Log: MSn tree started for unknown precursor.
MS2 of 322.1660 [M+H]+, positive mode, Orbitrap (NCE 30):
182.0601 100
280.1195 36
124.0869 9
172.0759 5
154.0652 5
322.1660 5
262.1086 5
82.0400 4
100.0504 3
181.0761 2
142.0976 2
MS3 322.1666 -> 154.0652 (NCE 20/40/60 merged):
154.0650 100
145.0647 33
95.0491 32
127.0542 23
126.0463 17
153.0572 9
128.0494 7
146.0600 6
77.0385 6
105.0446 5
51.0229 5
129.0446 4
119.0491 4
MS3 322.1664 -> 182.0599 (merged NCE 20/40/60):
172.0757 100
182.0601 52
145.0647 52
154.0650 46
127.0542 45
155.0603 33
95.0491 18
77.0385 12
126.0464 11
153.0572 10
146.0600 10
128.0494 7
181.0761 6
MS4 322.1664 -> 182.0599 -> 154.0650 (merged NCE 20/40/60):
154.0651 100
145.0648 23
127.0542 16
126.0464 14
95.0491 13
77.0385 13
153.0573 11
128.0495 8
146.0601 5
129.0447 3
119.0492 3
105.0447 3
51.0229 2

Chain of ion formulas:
C18H20N5O+ -(C7H12N4O)-> C11H8N+
C18H20N5O+ -(C6H12N4)-> C12H8NO+ -(CO)-> C11H8N+
formula: C18H19N5O
smiles: CC(C)n1ncnc1CNC(=O)c1cncc(-c2ccccc2)c1
